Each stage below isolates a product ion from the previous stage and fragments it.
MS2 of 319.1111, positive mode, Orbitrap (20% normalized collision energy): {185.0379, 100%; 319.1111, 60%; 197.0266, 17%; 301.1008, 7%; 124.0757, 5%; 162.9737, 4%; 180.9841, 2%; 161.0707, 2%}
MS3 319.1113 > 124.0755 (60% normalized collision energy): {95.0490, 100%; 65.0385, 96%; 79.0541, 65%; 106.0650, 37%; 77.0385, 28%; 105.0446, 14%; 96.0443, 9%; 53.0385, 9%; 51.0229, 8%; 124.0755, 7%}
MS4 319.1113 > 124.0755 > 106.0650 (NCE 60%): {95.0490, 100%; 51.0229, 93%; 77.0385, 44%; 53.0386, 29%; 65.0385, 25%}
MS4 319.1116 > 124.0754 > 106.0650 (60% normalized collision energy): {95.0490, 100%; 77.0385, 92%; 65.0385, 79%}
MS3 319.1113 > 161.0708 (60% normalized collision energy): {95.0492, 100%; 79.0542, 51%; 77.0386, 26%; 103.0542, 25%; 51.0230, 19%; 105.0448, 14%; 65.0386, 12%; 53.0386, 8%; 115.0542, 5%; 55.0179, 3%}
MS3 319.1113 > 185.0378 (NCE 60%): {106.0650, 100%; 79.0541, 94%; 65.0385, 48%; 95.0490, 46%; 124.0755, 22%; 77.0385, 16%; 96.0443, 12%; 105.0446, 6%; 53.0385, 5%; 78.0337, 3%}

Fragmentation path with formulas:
C16H19N2O3S+ -(C9H10O)-> C7H9N2O2S+
What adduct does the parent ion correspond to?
[M+H]+
Suggest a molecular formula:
C16H18N2O3S
Q: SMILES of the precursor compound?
Cc1cccnc1CNS(=O)(=O)c1ccc2c(c1)CC(C)O2
